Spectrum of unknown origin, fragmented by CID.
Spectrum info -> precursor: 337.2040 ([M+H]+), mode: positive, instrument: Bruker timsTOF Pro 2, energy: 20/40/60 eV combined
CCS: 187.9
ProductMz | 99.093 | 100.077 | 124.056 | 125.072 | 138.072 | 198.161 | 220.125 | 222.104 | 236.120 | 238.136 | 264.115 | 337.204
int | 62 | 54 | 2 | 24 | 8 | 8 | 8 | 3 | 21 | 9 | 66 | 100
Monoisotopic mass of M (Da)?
336.1962
Note: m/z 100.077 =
C5H10NO+
What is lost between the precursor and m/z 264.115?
C4H11N
Deduce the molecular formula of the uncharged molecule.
C17H25FN4O2
Note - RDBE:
7
Deduced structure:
CC(C)N(C)C(=O)N1CCN(CC(=O)Nc2ccc(F)cc2)CC1
